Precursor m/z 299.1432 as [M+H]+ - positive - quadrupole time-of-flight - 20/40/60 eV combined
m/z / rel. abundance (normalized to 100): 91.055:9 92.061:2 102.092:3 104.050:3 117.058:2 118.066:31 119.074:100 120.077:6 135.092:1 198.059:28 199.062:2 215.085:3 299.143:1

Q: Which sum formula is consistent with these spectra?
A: C14H22N2O3S
Q: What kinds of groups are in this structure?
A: amide, aniline nitrogen, sulfonamide, benzene ring
Q: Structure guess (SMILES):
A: C(C(=O)NC(C)c1ccccc1NS(C)(=O)=O)C(C)C
